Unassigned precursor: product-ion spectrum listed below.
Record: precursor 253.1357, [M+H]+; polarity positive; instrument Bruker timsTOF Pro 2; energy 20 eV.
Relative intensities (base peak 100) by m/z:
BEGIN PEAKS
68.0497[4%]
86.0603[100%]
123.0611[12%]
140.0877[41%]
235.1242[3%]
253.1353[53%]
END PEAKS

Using [M+H]+, the arithmetic 253.1357 - 1.0073 gives 252.1284 Da for M.
11 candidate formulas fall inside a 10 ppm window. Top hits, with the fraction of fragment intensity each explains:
C10H18F2N2O3 -0.5 ppm, 67%
C13H17FN2O2 +4.0 ppm, 100%
C16H16N2O +8.6 ppm, 67%
The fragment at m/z 140.0877 argues against C16H16N2O, since only C13H17FN2O2 gives a fit, namely C8H11FN+.
The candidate C13H17FN2O2 wins on explained fragment intensity; error +4.0 ppm, RDBE 6.
Product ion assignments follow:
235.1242 C13H16FN2O+, loss of water (H2O)
140.0877 C8H11FN+, loss of C5H7NO2
123.0611 C8H8F+, loss of C5H10N2O2
86.0603 C4H8NO+, loss of C9H10FNO
68.0497 C4H6N+, loss of C9H12FNO2
Answer: C13H17FN2O2, O=C(NCCc1ccccc1F)C1CC(O)CN1
Note: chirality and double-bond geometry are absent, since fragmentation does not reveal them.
